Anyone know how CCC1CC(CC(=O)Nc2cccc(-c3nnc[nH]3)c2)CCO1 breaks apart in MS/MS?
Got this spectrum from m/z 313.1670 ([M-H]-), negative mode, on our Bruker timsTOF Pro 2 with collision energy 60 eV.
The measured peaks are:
+++, >30%: 131.0521, 158.0596 [C10H8NO-], 159.0675 [C8H7N4-], 185.0467 [C9H5N4O-]
++, 5-30%: 103.0426 [C7H5N-], 115.0297, 117.0454, 142.0400 [C8H4N3-], 199.0618 [C10H7N4O-]
+, <5%: 90.0350 [C6H4N-], 104.0508 [C7H6N-], 130.0537, 143.0487 [C10H7O-], 171.0556, 171.0679 [C9H7N4-]
Collision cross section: 179.2
